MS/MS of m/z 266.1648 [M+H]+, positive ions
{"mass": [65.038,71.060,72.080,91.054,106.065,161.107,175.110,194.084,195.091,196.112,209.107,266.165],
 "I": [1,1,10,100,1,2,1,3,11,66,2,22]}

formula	C17H19N3
fragments	196.112 C14H14N+; 91.054 C7H7+
diagnostic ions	91.054 = benzyl/tropylium
name	antazoline
smiles	c1ccc(CN(CC2=NCCN2)c2ccccc2)cc1
instrument	Orbitrap ID-X
collision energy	merged NCE 20/30/60
